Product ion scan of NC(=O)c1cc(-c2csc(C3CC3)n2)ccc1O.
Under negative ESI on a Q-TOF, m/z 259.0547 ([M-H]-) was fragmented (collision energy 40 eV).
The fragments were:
strong (>30%): 147.999 149.007 174.002 [C9H4NOS-]
medium (5-30%): 172.994 [C9H3NOS-] 216.049 [C12H10NOS-] 241.044 [C13H9N2OS-]
weak (<5%): 117.036 121.011
